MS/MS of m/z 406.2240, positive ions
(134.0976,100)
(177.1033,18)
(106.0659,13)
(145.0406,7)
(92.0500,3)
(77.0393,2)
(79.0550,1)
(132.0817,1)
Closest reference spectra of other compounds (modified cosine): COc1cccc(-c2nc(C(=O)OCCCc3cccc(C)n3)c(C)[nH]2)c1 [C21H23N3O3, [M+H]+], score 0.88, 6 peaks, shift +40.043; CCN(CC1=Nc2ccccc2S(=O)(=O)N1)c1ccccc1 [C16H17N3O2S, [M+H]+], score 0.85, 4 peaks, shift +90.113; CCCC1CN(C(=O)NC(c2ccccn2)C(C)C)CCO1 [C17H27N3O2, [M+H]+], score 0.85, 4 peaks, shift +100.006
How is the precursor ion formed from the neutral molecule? [M+H]+
Uncharged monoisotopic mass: 405.2165
Formula: C23H27N5O2
Precursor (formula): C23H28N5O2+
Fragment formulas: 177.1033 C10H13N2O+, 134.0976 C9H12N+, 106.0659 C7H8N+
Are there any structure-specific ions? 77.0393 = phenyl
SMILES: Cc1cccc(CCCNC(=O)N2CCC(c3nc(-c4ccccc4)no3)CC2)n1
Instrument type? Bruker timsTOF Pro 2
Collision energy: 60 eV
Collision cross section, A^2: 194.9
